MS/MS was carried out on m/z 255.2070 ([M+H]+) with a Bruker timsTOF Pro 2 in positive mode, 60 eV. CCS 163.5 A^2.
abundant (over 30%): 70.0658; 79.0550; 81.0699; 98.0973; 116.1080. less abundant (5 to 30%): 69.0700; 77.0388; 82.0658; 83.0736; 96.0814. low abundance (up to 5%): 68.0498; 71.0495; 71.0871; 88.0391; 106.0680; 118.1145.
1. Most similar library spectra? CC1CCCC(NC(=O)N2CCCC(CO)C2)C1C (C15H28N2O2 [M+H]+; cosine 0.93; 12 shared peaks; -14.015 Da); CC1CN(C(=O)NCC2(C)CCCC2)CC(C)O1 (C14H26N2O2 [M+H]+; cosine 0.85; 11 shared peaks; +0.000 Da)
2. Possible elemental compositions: C14H26N2O2 (+1.2 ppm), C7H23FN8O (+7.2 ppm)
3. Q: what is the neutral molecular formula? C14H26N2O2
4. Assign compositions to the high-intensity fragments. 116.1080 C6H14NO+; 98.0973 C6H12N+; 82.0658 C5H8N+; 81.0699 C6H9+; 79.0550 C6H7+; 77.0388 C6H5+; 70.0658 C4H8N+; 69.0700 C5H9+
5. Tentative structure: O=C(NC1CCCCCC1)N1CCCC(CO)C1
